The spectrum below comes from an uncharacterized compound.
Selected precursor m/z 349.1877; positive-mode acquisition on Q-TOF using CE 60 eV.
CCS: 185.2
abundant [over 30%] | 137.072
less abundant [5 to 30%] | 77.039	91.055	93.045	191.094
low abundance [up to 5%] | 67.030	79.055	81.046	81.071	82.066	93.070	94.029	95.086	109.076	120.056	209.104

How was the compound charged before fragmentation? [M+H]+. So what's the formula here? C17H24N4O4. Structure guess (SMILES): O=C(NC1CC(O)C12CCOCC2)c1cc(N2CCOCC2)ncn1.
